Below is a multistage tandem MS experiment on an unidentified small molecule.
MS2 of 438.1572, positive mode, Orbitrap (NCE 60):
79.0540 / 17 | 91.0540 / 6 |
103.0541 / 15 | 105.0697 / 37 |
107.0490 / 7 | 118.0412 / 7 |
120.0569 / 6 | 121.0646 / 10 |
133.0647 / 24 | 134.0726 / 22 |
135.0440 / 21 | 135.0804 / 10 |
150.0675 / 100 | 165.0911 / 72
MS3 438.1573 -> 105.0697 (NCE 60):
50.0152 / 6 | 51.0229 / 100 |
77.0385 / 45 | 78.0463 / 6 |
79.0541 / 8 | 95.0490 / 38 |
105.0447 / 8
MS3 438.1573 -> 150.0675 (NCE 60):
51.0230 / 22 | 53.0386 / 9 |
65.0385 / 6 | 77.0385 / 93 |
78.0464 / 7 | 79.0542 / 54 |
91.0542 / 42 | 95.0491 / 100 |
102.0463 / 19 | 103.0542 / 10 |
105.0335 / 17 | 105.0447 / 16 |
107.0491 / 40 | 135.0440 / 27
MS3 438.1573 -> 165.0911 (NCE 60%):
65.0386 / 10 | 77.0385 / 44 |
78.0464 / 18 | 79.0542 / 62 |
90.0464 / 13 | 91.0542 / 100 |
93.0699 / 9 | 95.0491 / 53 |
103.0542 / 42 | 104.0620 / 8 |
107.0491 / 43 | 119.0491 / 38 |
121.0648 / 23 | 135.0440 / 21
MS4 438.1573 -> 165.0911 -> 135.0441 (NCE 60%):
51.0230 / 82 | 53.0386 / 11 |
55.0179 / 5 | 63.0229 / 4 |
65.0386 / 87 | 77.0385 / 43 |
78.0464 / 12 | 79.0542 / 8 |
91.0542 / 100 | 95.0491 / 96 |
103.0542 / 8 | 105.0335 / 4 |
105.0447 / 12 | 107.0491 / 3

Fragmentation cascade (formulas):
C22H21FN5O4+ -(C14H12FN5O4)-> C8H9+
C22H21FN5O4+ -(C12H8FN5O2)-> C10H13O2+ -(C2H6)-> C8H7O2+
Adduct: [M+H]+
Formula: C22H20FN5O4
Smiles: COc1ccc(CCNc2ncc3c(=O)n(-c4cccc(F)c4)c(=O)[nH]c3n2)cc1OC
